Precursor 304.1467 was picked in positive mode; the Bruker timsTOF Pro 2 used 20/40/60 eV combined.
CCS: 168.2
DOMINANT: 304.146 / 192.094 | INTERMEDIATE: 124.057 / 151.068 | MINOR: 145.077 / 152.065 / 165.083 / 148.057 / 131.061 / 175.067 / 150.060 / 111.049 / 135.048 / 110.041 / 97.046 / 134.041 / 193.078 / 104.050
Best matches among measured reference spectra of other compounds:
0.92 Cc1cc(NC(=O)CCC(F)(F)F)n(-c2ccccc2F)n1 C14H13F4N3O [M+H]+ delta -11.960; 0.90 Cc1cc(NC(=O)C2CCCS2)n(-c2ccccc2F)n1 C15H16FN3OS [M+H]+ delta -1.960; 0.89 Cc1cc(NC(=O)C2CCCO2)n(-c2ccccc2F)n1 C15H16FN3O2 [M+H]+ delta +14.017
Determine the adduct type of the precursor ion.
[M+H]+
So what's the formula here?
C16H18FN3O2
Determine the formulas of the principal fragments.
192.094 C10H11FN3+
How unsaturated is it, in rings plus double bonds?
9
Functional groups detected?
amide; benzene ring; pyrazole; aryl fluoride
Top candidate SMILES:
Cc1cc(NC(=O)C2CCOCC2)n(-c2ccccc2F)n1
Compound:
N-[1-(2-fluorophenyl)-3-methyl-1H-pyrazol-5-yl]oxane-4-carboxamide
